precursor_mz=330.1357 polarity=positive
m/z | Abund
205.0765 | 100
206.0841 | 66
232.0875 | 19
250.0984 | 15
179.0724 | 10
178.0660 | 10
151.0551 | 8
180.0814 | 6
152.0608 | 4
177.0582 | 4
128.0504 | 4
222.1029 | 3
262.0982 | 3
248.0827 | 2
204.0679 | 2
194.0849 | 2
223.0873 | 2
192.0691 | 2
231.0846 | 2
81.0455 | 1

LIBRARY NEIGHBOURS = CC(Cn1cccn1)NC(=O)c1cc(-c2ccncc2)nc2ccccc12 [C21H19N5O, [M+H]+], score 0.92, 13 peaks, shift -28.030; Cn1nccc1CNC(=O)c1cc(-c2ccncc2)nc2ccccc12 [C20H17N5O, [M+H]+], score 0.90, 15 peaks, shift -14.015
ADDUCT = [M+H]+
CANDIDATE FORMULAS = C13H20ClF4N3 (+0.7 ppm), C19H15N5O (+2.3 ppm), C19H23NS2 (+3.7 ppm), C16H25ClNO2P (-8.3 ppm), C12H20N5O4P (+9.5 ppm); 42 CHNOPSFCl formulas within 10 ppm
FORMULA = C19H15N5O
FRAGMENTS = 232.0875 C15H10N3+; 206.0841 C14H10N2+; 205.0765 C14H9N2+
SMILES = O=C(NCc1cc[nH]n1)c1cc(-c2ccncc2)nc2ccccc12
INSTRUMENT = Bruker timsTOF Pro 2
COLLISION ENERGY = 60 eV
CCS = 188.7
